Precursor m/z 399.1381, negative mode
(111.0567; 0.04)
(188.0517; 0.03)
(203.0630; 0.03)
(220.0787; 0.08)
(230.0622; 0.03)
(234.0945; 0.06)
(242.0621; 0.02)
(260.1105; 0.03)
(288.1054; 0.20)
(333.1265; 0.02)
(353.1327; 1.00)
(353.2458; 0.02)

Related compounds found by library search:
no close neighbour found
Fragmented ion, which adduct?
[M+HCOO]-
Give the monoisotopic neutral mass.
354.1391
Which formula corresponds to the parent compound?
C17H20F2N2O4
Annotate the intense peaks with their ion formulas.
353.1327 C17H19F2N2O4-; 230.0622 C13H9FNO2-; 188.0517 C11H7FNO-; 111.0567 C5H7N2O-
Double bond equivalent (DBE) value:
8
Please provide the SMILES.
NC(=O)C1(O)CCN(C(=O)C2(c3ccc(F)cc3F)CCOCC2)C1
MS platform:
Bruker timsTOF Pro 2
Which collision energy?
20/40/60 eV combined
CCS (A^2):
181.8
